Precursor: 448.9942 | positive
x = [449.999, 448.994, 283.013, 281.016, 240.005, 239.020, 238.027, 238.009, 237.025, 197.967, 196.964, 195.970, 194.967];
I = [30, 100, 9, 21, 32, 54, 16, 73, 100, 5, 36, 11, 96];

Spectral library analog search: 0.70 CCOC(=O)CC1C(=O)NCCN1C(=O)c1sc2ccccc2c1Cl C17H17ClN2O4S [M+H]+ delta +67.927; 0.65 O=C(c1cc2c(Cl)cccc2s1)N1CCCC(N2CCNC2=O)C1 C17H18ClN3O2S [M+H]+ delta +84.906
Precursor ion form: [M+H]+
Molecular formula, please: C20H14Cl2N2O2S2
Fragment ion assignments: 238.009 C11H9ClNOS+, 237.025 C11H10ClN2S+, 194.967 C9H4ClOS+
Unsaturation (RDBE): 14
Please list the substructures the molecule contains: amide, benzene ring, thiophene, aryl chloride
Translate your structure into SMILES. O=C(NCCNC(=O)c1sc2ccccc2c1Cl)c1sc2ccccc2c1Cl
Instrument: Bruker timsTOF Pro 2
Energy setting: 20 eV
Collision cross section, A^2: 204.7
